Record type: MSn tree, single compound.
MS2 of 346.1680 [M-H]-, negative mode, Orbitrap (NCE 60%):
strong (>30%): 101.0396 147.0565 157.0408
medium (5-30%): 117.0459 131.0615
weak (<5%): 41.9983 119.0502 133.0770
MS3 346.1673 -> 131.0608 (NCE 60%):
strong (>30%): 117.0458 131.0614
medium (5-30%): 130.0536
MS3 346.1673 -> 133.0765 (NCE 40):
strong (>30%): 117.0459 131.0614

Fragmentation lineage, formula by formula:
C20H20N5O- -(C12H13N3O)-> C8H7N2-
C20H20N5O- -(C12H11N3O)-> C8H9N2-
- Elemental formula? C20H21N5O
- Report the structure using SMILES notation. O=C(Cc1[nH]nc2ccccc12)N1Cc2ncccc2N2CCCC2C1
